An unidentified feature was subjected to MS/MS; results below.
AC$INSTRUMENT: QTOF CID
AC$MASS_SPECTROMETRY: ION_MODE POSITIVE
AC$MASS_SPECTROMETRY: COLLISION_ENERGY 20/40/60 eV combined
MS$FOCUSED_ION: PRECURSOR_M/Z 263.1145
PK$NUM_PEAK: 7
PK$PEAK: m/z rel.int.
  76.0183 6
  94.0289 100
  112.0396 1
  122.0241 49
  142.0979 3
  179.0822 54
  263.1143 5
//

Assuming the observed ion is [M+H]+, M is 263.1145 - 1.0073 = 262.1072 Da.
There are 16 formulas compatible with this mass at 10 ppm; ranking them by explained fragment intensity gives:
C12H14N4O3 +2.4 ppm, 100%
C7H15ClN8O +5.7 ppm, 97%
C9H15FN4O4 -1.9 ppm, 74%
C10H11FN8 -7.0 ppm, 51%
C10H16F2N4S +3.2 ppm, 50%
Formula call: C12H14N4O3 | +2.4 ppm | RDBE 8
Given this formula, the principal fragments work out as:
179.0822 C9H11N2O2+, loss of C3H4N2O
122.0241 C6H4NO2+, loss of C6H11N3O
94.0289 C5H4NO+, loss of C7H11N3O2
76.0183 C5H2N+, loss of C7H13N3O3
Observed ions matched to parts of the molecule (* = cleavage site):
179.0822 *C(C)N(C)C(=O)c1ccc(O)cn1
122.0241 *C(=O)c1ccc(O)cn1
94.0289 *c1ccc(O)cn1
76.0183 *c1ccc(*)nc1
Final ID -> Cc1noc(C(C)N(C)C(=O)c2ccc(O)cn2)n1 | C12H14N4O3
